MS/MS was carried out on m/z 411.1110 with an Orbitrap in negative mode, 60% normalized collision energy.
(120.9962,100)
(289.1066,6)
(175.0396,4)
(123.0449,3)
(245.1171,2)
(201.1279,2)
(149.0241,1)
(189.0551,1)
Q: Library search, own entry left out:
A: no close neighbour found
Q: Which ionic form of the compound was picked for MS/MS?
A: [M-H]-
Q: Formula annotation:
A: C19H24O8S
Q: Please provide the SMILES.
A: C1CCC(SCC(O)C(=O)O)CC(=O)c2c(O)cc(O)cc2CC(=O)OC1C
Q: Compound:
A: Sumalarin C
Q: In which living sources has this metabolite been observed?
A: Penicillium sumatraense
